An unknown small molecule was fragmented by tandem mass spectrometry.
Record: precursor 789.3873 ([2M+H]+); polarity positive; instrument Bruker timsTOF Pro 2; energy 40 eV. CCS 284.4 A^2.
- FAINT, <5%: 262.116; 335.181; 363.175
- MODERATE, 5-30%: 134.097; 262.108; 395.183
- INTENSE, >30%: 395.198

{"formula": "C23H26N2O4", "groups": "ester; amide; lactam; methoxy; benzene ring", "smiles": "c1cccc(CC(NC(=O)C2CC(=O)N(c3cccc(C)c3C)C2)C(=O)OC)c1"}
